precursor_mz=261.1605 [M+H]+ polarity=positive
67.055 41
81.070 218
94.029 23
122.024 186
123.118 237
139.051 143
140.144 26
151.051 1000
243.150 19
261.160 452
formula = C15H20N2O2
fragments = 151.051 C7H7N2O2+; 123.118 C9H15+; 81.070 C6H9+
smiles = CC1CN(C(=O)c2ncccc2O)C2CCCCC12
instrument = Bruker timsTOF Pro 2
collision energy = 20 eV
ccs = 159.3
